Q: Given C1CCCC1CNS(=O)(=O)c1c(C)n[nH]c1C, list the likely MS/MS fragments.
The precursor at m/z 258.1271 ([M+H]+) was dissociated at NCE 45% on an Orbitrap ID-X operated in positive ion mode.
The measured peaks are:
54.034: I = 0.10
55.054: I = 0.17
83.085: I = 0.08
97.076: I = 1.00
111.055: I = 0.14
159.022: I = 0.26
176.049: I = 0.26
258.127: I = 0.12
